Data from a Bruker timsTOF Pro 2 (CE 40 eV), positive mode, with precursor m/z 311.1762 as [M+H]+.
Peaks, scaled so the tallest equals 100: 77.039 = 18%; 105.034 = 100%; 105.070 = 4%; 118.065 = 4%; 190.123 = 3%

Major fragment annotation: 118.065 C8H8N+, 105.070 C8H9+, 105.034 C7H5O+, 77.039 C6H5+
Predicted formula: C19H22N2O2
Notes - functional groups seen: amide, tertiary amine, benzene ring, morpholine
Resolved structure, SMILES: O=C(NCc1ccccc1CN1CCOCC1)c1ccccc1
